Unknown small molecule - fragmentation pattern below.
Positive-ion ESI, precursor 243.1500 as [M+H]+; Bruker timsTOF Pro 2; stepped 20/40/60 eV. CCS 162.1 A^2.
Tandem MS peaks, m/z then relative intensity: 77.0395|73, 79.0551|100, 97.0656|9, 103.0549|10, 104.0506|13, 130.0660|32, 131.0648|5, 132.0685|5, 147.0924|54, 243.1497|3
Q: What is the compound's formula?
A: C15H18N2O
Q: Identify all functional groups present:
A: alcohol, secondary amine, nitrile, benzene ring
Q: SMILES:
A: C1(CO)C=CC(NC(C)c2ccc(C#N)cc2)C1
